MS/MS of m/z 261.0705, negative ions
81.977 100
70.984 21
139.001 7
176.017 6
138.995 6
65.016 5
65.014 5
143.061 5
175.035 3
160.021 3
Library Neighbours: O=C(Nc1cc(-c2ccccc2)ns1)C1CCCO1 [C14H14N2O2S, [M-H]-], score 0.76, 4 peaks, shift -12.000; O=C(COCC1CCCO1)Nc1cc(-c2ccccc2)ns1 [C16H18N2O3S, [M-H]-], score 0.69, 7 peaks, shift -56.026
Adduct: [M-H]-
Candidate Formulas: C13H14N2O2S (+0.7 ppm), C21H10 (-1.8 ppm), C7H16F2N2O4S (-8.0 ppm), C5H13ClF2N6O2 (+8.1 ppm); 32 CHNOPSFCl formulas within 10 ppm
Formula: C13H14N2O2S
Precursor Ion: C13H13N2O2S-
Smiles: O=C(COCC)Nc1cc(-c2ccccc2)ns1
Instrument: Bruker timsTOF Pro 2
Collision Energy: 60 eV
Ccs: 163.0
